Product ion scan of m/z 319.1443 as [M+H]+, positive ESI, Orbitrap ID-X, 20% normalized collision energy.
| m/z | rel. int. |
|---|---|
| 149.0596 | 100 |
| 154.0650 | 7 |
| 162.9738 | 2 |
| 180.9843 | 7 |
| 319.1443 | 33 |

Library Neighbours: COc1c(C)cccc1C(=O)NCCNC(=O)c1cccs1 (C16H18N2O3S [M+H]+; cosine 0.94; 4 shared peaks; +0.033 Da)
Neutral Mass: 318.1368
Candidate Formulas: C20H18N2O2 (+0.6 ppm), C14H23ClF4O (-1.0 ppm), C15H21F3N2S (-2.3 ppm), C18H23O3P (-4.6 ppm); 22 CHNOPSFCl formulas within 5 ppm
Formula: C20H18N2O2
Smiles: O=C(NN=Cc1cccc2ccccc12)c1ccc(C)cc1OC
Name: 2-methoxy-4-methyl-N'-(1-naphthylmethylene)benzohydrazide
